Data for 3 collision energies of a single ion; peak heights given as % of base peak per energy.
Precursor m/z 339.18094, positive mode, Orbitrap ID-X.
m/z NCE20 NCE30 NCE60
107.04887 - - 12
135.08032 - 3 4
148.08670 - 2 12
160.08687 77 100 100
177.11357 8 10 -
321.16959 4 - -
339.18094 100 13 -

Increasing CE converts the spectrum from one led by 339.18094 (C19H23N4O2+) to one led by 160.08687 (C9H10N3+).
- Ionized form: [M+H]+
- Which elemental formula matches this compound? C19H22N4O2
- Structure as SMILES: C(=O)(Cc1ccc(OCC)cc1)NCCc1nc2cccnc2n1C
- Best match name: 2-(4-ETHOXYPHENYL)-N-(2-{3-METHYL-3H-IMIDAZO[4,5-B]PYRIDIN-2-YL}ETHYL)ACETAMIDE
